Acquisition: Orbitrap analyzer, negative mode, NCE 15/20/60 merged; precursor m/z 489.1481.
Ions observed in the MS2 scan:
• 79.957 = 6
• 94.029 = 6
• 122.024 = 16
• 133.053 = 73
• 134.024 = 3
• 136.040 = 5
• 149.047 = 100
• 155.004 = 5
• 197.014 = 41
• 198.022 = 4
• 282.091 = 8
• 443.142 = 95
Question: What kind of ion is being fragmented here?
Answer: [M+HCOO]-
Question: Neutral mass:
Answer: 444.1501
Question: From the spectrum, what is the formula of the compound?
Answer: C18H28N4O5S2
Question: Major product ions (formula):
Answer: 443.142 C18H27N4O5S2-; 282.091 C12H16N3O3S-; 79.957 O3S-
Question: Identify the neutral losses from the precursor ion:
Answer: CH2O2 (formic acid from the adduct) to 443.142
Question: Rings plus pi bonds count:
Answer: 7
Question: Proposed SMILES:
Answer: C1CN(S(=O)(=O)c2ccc(NC(C)=O)cc2)CCN1S(=O)(=O)N1CCCCCC1
